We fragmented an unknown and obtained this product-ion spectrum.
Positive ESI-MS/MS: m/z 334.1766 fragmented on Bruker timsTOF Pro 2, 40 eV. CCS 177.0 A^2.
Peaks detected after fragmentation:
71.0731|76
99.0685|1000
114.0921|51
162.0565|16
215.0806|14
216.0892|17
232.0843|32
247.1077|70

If [M+H]+ is correct, the neutral compound is 334.1766 - 1.0073 = 333.1693 Da.
10 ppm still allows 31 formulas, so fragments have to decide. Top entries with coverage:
C17H23N3O4 +1.4 ppm, 100%
C15H28NO5P -3.6 ppm, 99%
C12H24ClN7O2 +4.0 ppm, 99%
C10H20FN9O3 +6.0 ppm, 100%
C13H19N9O2 +9.5 ppm, 100%
Equal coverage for C17H23N3O4 and C13H19N9O2 in the MS/MS; the formula we report is C17H23N3O4 (+1.4 ppm, RDBE 8).
So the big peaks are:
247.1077 C13H15N2O3+, loss of morpholine (C4H9NO)
114.0921 C6H12NO+, loss of C11H12N2O3
99.0685 C5H9NO+, loss of C12H15N2O3
71.0731 C4H9N+, loss of C13H15N2O4
Portions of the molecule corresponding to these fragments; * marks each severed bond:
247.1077 *CCN(C)C(=O)COc1ccc(C#N)cc1OC
114.0921 *CCN1CCOCC1
99.0685 *CN1CCOCC1
Record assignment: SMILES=COc1cc(C#N)ccc1OCC(=O)N(C)CCN1CCOCC1; formula=C17H23N3O4
